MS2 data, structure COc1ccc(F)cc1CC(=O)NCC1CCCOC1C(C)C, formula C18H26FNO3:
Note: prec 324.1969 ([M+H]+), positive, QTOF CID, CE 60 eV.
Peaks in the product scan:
79.055 4, 81.071 8, 83.030 13, 109.045 100, 111.062 7, 139.056 21
Ion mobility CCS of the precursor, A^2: 175.4
